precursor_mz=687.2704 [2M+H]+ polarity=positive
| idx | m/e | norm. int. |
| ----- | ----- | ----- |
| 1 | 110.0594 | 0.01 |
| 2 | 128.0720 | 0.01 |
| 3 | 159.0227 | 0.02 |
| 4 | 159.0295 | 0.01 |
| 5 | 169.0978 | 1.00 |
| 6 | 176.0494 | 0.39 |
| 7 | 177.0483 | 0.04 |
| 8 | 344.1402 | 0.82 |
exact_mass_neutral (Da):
343.1314
Candidate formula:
C13H21N5O4S
Q: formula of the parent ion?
C26H43N10O8S2+
Compound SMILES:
CC(=O)N1CC(NC(=O)CCNS(=O)(=O)c2cn(C)c(C)n2)C1
MS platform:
Bruker timsTOF Pro 2
Collision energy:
40 eV
Collision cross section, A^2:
230.0
